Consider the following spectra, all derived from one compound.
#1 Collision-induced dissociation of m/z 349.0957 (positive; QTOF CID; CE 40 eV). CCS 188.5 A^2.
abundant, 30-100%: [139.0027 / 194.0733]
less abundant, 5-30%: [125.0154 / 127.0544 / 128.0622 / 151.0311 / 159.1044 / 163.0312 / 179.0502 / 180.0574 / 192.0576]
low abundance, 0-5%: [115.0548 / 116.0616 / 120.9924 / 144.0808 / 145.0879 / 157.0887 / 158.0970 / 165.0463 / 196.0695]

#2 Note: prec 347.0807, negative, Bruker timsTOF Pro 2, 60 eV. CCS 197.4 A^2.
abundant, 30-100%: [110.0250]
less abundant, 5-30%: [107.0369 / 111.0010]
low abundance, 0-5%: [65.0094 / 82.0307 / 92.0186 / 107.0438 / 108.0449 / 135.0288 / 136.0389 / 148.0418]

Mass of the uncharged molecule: 348.0884 from 349.0957 as [M+H]+; 348.0880 from 347.0807 as [M-H]-.
1. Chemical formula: C17H17ClN2O4
2. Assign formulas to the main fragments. from the [M+H]+ precursor, 194.0733 C11H13ClN+, 163.0312 C10H8Cl+, 159.1044 C11H13N+, 139.0027 C6H3O4+, 128.0622 C10H8+
3. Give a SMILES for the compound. CN1CCC(NC(=O)c2cc(C(=O)O)co2)C1c1ccc(Cl)cc1
